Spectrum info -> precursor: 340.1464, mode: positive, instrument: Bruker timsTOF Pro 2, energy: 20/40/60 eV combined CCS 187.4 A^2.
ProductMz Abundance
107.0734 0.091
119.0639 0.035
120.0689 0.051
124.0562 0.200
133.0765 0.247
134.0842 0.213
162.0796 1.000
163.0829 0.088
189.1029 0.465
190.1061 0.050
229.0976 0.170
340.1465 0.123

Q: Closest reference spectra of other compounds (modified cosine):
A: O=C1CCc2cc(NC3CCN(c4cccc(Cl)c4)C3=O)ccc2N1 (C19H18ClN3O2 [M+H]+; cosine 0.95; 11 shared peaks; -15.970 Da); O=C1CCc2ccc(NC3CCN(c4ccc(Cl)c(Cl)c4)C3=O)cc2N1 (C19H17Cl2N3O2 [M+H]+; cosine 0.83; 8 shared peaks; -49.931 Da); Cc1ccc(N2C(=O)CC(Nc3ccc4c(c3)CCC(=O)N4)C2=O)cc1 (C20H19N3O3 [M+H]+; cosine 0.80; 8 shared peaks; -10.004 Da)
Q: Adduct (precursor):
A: [M+H]+
Q: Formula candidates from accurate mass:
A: C19H18FN3O2 (+2.4 ppm), C12H26N3O4PS (+2.8 ppm), C14H27ClNO4P (+7.4 ppm), C8H20F3N5O6 (+7.5 ppm), C17H17F4N3 (+9.6 ppm); 51 CHNOPSFCl formulas within 10 ppm
Q: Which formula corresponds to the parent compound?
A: C19H18FN3O2
Q: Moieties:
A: lactam; aniline nitrogen; benzene ring; aryl fluoride
Q: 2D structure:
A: O=C1CCc2cc(NC3CCN(c4ccccc4F)C3=O)ccc2N1
